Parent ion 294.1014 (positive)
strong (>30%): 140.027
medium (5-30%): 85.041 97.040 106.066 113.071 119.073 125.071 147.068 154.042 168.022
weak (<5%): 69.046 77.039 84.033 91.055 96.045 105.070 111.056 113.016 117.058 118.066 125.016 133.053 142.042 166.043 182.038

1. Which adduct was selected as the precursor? [M+H]+
2. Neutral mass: 293.0931
3. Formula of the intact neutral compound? C14H16ClN3O2
4. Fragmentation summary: 168.022 C8H7ClNO+, 154.042 C8H9ClN+, 140.027 C7H7ClN+, 125.071 C6H9N2O+, 119.073 C8H9N+, 113.071 C5H9N2O+, 106.066 C7H8N+, 97.040 C4H5N2O+
5. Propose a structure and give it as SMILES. CCn1cc(OCC(=O)Nc2cc(Cl)ccc2C)cn1
6. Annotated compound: N-(5-chloro-2-methylphenyl)-2-[(1-ethyl-1H-pyrazol-4-yl)oxy]acetamide
7. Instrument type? Bruker timsTOF Pro 2
8. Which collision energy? 40 eV
9. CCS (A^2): 174.8
